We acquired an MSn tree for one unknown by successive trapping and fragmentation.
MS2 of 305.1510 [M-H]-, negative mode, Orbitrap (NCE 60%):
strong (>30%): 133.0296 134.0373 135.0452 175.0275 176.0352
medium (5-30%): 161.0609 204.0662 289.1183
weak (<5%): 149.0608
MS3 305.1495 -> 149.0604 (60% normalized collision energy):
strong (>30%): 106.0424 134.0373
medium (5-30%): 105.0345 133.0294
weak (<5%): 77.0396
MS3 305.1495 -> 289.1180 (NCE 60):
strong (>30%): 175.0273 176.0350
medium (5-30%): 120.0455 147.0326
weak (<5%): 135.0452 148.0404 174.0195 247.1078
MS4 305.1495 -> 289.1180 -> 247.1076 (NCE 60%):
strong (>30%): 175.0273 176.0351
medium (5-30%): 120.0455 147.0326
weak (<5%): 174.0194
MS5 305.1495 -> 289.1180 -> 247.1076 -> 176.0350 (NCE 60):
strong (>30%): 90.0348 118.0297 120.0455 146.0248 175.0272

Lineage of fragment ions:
C16H21N2O4- -(C7H12N2O2)-> C9H9O2-
C16H21N2O4- -(CH4)-> C15H17N2O4- -(C2H2O)-> C13H15N2O3- -(C4H9N)-> C9H6NO3-
MolecularFormula:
C16H22N2O4
Compound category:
Hydroxycinnamic acids and derivatives
Structure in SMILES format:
c1(O)ccc(C=CC(=O)NCCCCNC(C)=O)cc1OC
Known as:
(E)-N-(4-acetamidobutyl)-3-(4-hydroxy-3-methoxyphenyl)prop-2-enamide
